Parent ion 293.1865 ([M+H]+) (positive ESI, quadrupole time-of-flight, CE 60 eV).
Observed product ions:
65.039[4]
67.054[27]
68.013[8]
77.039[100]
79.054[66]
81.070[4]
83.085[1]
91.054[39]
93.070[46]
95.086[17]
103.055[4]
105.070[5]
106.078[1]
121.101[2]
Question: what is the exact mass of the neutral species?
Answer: 292.1787
Question: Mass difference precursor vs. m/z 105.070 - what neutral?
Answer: C8H16N2O3
Question: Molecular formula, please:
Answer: C16H24N2O3
Question: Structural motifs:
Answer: amide
Question: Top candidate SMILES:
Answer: CC(C)c1cc(C(=O)NC2CCOC23CCCCC3)on1
